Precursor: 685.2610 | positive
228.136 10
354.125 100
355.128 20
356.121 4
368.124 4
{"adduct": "[2M+Na]+", "formula": "C17H21N3O2S", "fragments": "354.125 C17H21N3NaO2S+; 228.136 C13H19NNaO+", "rdbe": "9", "smiles": "COc1ccc(C2CCCCCN2C(=O)Nc2nccs2)cc1", "instrument": "Bruker timsTOF Pro 2", "collision_energy": "40 eV", "ccs": "266.2"}
